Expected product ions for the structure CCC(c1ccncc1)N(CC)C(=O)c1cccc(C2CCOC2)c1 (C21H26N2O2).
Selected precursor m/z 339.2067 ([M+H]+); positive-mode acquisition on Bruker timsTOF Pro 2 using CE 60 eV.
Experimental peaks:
135.092 999 C8H11N2+
106.065 675 C7H8N+
91.054 417 C7H7+
93.057 389 C6H7N+
80.049 372 C5H6N+
119.049 350 C8H7O+
175.077 267 C11H11O2+
108.081 241 C7H10N+
174.092 189 C11H12NO+
118.066 174 C8H8N+
128.062 92 C10H8+
120.081 91 C8H10N+
120.068 88
129.069 73 C10H9+
147.080 73 C10H11O+
92.049 61 C6H6N+
